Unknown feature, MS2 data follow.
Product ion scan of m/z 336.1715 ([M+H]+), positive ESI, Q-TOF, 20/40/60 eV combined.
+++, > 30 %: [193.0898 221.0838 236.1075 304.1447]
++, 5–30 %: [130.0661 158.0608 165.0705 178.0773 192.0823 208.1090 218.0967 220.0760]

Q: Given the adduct [M+H]+, what is the neutral mass? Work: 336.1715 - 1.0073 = 335.1642 Da.
Formula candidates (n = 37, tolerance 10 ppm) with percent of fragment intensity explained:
C20H21N3O2 +2.5 ppm, 100%
C12H25N5O4S +4.5 ppm, 84%
C13H18FN9O +7.1 ppm, 100%
Rather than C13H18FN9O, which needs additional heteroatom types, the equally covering C20H21N3O2 is selected (+2.5 ppm, RDBE 12).
Candidate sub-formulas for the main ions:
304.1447 C19H18N3O+, loss of methanol (CH4O)
236.1075 C16H14NO+, loss of C4H8N2O
221.0838 C15H11NO+, loss of C5H11N2O
220.0760 C15H10NO+, loss of C5H12N2O
218.0967 C16H12N+, loss of C4H10N2O2
193.0898 C14H11N+, loss of C6H11N2O2
158.0608 C10H8NO+, loss of C10H14N2O
For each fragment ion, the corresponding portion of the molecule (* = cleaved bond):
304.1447 *C(C)(C(=O)Nc1cccc(Cn2cccn2)c1)c1ccccc1
236.1075 *Cc1cccc(NC(=O)C(*)(C)c2ccccc2)c1
221.0838 *c1cccc(NC(=O)C(*)(C)c2ccccc2)c1
220.0760 *c1cccc(NC(=O)C(*)(C)c2ccccc2)c1
Formula C20H21N3O2 - structure COC(C)(C(=O)Nc1cccc(Cn2cccn2)c1)c1ccccc1.
